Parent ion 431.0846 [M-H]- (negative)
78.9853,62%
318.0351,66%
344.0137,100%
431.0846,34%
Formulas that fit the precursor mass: C11H22F2O15 (-1.9 ppm), C21H21ClN2O4S (+1.9 ppm), C13H22ClF5N2O4S (+2.3 ppm), C25H15F3N2S (+2.5 ppm), C12H25N4O7PS2 (+3.8 ppm); 159 CHNOPSFCl formulas within 5 ppm. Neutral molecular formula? C21H21ClN2O4S. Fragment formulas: 344.0137 C17H11ClNO3S-, 318.0351 C16H13ClNO2S-, 78.9853 CH3O2S-. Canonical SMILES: O=C(CS(=O)(=O)c1cn(Cc2ccc(Cl)cc2)c2ccccc12)N1CCOCC1. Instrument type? Orbitrap ID-X. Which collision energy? 30% (normalized).
